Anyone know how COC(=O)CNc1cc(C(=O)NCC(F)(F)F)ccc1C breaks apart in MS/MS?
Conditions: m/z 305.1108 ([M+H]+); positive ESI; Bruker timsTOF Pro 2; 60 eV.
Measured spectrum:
<pre>
77.0386/0.415 C6H5+
79.0543/0.247
89.0387/0.429 C7H5+
91.0543/1.000 C7H7+
93.0645/0.193
106.0102/0.470 C3H2F2NO+
106.0657/0.342 C7H8N+
117.0575/0.225 C8H7N+
118.0648/0.425 C8H8N+
119.0684/0.366
120.0811/0.646 C8H10N+
188.0689/0.186 C9H9F3N+
</pre>
CCS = 172.5
